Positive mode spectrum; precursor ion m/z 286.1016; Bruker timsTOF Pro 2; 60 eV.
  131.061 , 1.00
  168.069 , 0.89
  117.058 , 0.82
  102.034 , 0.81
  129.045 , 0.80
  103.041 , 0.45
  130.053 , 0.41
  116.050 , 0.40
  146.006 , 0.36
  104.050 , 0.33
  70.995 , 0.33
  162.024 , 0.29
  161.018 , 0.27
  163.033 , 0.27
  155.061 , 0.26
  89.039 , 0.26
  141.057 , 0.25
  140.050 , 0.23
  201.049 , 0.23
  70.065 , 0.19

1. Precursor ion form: [M+H]+
2. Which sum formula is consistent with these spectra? C15H15N3OS
3. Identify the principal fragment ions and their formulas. 146.006 C8H4NS+, 131.061 C8H7N2+, 130.053 C8H6N2+, 129.045 C8H5N2+, 104.050 C7H6N+
4. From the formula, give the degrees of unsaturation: 10
5. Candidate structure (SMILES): O=C1C(Sc2nncc3ccccc23)CCN1C1CC1
